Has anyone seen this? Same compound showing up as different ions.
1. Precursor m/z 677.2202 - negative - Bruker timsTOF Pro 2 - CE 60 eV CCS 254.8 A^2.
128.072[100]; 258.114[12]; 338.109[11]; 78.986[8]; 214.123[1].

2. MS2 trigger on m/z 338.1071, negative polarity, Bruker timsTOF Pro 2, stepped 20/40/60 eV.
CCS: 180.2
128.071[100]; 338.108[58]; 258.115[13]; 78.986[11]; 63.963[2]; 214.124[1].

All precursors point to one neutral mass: 339.1137 from 677.2202 as [2M-H]-; 339.1144 from 338.1071 as [M-H]-.
Formula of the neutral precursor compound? C16H21NO5S
Peak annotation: from the [M-H]- precursor, 258.115 C15H16NO3-; 128.071 C6H10NO2-; 78.986 CH3O2S-
Resolved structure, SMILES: CS(=O)(=O)C(Cc1ccccc1)C(=O)N1CCC(C(=O)O)CC1
